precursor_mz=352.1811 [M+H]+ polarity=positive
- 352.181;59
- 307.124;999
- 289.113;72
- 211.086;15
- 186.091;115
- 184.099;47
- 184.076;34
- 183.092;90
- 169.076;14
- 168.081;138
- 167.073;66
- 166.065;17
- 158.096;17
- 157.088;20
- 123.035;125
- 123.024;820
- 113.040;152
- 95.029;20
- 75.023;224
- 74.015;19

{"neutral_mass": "351.1747", "candidate_formulas": "C24H21N3 (+0.8 ppm), C21H22FN3O (-2.5 ppm), C15H30ClN3O2S (-2.6 ppm), C23H26ClN (-4.4 ppm); 20 CHNOPSFCl formulas within 5 ppm", "formula": "C21H22FN3O", "fragments": "307.124 C19H16FN2O+, 123.024 C7H4FO+, 75.023 C6H3+", "neutral_losses": "C2H7N (dimethylamine or ethylamine) to 307.124", "class": "Indoles and derivatives / Carbazoles", "smiles": "CN(C)C1CCc2[nH]c3ccc(NC(=O)c4ccc(F)cc4)cc3c2C1", "instrument": "Orbitrap ID-X, MSn scans merged into one pseudo-MS2", "collision_energy": "NCE 20/30/40/60 merged"}
